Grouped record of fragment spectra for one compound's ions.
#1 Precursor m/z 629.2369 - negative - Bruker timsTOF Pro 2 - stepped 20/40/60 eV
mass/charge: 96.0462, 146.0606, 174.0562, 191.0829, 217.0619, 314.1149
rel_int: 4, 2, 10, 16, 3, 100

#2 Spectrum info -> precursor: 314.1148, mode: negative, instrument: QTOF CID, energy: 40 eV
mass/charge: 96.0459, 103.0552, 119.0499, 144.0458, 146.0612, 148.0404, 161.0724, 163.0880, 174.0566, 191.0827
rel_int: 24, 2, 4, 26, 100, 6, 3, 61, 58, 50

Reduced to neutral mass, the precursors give 315.1221 from 629.2369 as [2M-H]-, 315.1221 from 314.1148 as [M-H]-.
{"formula": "C16H17N3O4", "fragments": "from the [M-H]- precursor, 191.0827 C10H11N2O2-; 174.0566 C10H8NO2-; 163.0880 C9H11N2O-; 146.0612 C9H8NO-; 144.0458 C9H6NO-", "smiles": "c12cc(C(C)NC(=O)NCc3ccco3)ccc1OCC(=O)N2"}
